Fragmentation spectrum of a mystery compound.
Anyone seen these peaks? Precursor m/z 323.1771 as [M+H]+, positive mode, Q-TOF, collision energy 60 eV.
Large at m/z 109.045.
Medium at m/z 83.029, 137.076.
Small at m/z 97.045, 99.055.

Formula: C17H23FN2O3
Smiles: COC(=O)N1CCCN(C(=O)C(C)(C)c2cccc(F)c2)CC1
